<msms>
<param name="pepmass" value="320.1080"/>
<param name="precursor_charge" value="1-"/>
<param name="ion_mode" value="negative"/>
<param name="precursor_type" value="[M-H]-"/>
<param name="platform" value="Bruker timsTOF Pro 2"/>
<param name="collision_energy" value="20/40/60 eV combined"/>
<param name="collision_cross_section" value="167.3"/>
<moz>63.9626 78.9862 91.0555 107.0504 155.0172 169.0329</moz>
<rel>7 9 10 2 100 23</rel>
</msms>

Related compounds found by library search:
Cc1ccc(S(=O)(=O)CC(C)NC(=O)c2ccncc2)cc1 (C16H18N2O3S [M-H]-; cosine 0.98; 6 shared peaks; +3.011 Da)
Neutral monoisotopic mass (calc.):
321.1147
Molecular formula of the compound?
C15H19N3O3S
Propose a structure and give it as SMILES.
Cc1ccc(S(=O)(=O)CC(C)NC(=O)c2ccnn2C)cc1
